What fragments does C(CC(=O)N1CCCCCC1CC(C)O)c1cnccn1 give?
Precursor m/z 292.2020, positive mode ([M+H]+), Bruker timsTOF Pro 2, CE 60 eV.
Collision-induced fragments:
> 30 %	107.061
5–30 %	79.029 135.056 80.049
≤ 5 %	106.052 98.097
